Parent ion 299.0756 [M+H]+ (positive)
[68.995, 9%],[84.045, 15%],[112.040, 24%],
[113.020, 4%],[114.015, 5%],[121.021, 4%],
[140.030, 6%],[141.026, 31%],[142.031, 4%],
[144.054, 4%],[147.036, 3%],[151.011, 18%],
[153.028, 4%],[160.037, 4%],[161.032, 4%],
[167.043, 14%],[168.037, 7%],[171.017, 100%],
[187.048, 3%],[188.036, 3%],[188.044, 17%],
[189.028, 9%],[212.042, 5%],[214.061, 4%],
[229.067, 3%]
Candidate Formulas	C12H9F3N4O2 (+1.9 ppm), C14H10N4O4 (-6.3 ppm), C9H15F5O3S (+7.1 ppm), C5H14F4N6S2 (+8.6 ppm), C9H13F3N4O2S (-9.4 ppm); 52 CHNOPSFCl formulas within 10 ppm
Formula	C12H9F3N4O2
Name	6-[(1-methyl-2,5-dioxopyrrolidin-3-yl)amino]-3-(trifluoromethyl)pyridine-2-carbonitrile
Smiles	CN1C(=O)CC(Nc2ccc(C(F)(F)F)c(C#N)n2)C1=O
Instrument	Bruker timsTOF Pro 2
Collision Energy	60 eV
Ccs	162.4
